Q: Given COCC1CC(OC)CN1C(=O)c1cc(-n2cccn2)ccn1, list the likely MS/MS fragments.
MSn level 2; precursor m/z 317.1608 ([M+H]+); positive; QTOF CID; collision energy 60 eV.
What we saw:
peak_mz = 213.078, 186.067, 162.067, 144.056, 131.062, 117.046, 90.034, 76.019, 75.011, 69.046
Int. = 0.09, 0.03, 0.03, 1.00, 0.02, 0.14, 0.06, 0.32, 0.04, 0.07
assignment = C11H9N4O+, C10H8N3O+, -, C8H6N3+, C8H7N2+, C7H5N2+, C6H4N+, C5H2N+, C5HN+, C3H5N2+
